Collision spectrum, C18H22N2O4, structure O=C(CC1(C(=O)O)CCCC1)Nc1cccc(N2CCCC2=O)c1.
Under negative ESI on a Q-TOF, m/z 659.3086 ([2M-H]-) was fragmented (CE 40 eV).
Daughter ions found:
peak 329.1511 1000 <C18H21N2O4->
peak 153.0564 123 <C8H9O3->
peak 311.1411 122 <C18H19N2O3->
peak 175.0881 53 <C10H11N2O->
